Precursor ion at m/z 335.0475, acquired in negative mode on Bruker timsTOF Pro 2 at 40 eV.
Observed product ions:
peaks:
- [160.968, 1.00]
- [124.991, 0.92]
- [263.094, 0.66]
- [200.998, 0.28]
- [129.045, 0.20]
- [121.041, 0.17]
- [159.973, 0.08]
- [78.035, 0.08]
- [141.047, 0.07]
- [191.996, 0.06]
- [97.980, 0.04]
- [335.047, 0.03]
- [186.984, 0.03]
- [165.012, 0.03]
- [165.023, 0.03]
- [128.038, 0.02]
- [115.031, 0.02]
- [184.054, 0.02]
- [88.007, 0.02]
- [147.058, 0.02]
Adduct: [M-H]-
Formula: C15H14Cl2N4O
Fragments: 263.094 C15H11N4O-; 160.968 C5H3Cl2N2-; 124.991 C5H2ClN2-
Rdbe: 10
Smiles: O=C(c1cccnc1)N1CCC(Nc2ncc(Cl)cc2Cl)C1
Name: 3,5-dichloro-N-[1-(pyridine-3-carbonyl)pyrrolidin-3-yl]pyridin-2-amine
